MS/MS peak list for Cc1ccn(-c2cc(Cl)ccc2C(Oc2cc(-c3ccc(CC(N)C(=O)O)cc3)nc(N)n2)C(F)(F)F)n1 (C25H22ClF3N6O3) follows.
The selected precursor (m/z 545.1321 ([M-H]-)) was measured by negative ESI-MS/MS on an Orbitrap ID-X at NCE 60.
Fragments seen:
S > 30 %: [81.0454,157.0531,170.0610,199.0749,210.0670,212.0827]
M 5–30 %: [68.9954,72.0087,141.0668,168.0453,185.0722,194.0725,225.0707,227.0934,231.1503,332.0592]
